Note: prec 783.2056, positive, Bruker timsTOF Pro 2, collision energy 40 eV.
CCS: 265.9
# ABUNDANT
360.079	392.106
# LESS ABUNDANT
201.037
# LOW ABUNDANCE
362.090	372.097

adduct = [2M+H]+
formula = C18H15F2N3O5
precursor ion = C36H31F4N6O10+
